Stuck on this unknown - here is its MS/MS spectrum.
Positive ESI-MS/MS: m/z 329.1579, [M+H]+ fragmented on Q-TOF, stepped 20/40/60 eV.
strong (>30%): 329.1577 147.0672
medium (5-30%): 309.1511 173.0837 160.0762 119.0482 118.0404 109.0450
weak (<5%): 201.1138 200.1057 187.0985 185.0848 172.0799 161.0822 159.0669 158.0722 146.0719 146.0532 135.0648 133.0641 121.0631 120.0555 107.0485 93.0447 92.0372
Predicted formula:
C18H18F2N4
Structural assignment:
Fc1ccccc1C(F)C1CCN(c2ncnc3[nH]ccc23)CC1
